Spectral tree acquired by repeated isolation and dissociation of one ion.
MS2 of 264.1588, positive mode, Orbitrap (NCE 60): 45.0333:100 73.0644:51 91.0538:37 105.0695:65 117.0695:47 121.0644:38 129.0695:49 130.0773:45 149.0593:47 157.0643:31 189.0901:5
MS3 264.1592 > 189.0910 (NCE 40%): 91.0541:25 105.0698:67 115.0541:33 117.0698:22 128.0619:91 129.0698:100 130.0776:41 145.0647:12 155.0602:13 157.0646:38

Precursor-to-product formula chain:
C15H22NO3+ -(C3H9NO)-> C12H13O2+
What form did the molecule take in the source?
[M+H]+
From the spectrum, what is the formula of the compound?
C15H21NO3
Suggested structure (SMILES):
CCOC1CCNC(c2ccc(C(=O)OC)cc2)C1
